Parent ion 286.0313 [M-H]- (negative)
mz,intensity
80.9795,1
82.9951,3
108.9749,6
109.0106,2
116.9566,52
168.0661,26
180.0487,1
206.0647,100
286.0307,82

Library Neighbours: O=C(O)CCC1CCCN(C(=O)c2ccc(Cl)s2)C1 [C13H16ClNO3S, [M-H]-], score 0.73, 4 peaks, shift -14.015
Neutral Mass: 287.0383
Formula: C12H14ClNO3S
Precursor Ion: C12H13ClNO3S-
Fragments: 206.0647 C11H12NOS-; 168.0661 C8H10NO3-; 116.9566 C4H2ClS-; 108.9749 C5HOS-
Smiles: CC1CCC(C(=O)O)N(C(=O)c2sccc2Cl)C1
Instrument: Bruker timsTOF Pro 2
Collision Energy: 20/40/60 eV combined
Ccs: 162.9
